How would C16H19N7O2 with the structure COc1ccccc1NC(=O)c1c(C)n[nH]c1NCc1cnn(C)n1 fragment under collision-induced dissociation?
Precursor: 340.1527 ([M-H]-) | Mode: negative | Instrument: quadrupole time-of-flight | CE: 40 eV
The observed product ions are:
107.038,0.35
120.044,0.17
121.028,0.08
122.035,0.50
134.037,0.28
147.044,0.63
147.070,0.13
148.041,0.22
162.053,0.15
162.059,0.04
173.047,0.58
174.055,0.09
175.074,0.25
213.077,1.00
